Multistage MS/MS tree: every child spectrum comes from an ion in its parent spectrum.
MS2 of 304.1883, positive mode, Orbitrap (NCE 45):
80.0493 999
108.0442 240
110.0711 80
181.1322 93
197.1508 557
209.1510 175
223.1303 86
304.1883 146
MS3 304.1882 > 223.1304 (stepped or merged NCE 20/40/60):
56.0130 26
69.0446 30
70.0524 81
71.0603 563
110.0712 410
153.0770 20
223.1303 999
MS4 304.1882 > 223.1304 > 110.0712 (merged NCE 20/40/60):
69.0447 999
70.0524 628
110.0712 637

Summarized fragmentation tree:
C14H22N7O+ -(C5H7N)-> C9H15N6O+
1. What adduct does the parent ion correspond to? [M+H]+
2. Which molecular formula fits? C14H21N7O
3. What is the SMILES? CN(C)c1nc(CNC(=O)Cn2cccc2)nc(N(C)C)n1
